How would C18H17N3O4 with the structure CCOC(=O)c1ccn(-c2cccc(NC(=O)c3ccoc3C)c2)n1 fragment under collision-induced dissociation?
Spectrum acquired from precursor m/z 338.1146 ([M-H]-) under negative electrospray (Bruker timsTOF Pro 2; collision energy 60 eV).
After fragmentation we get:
81.0350 ... 16
90.0350 ... 8
107.0617 ... 27
111.0203 ... 82
117.0482 ... 9
130.0536 ... 28
131.0616 ... 100
139.0516 ... 45
156.0566 ... 29
157.0406 ... 23
158.0714 ... 9
230.0946 ... 15
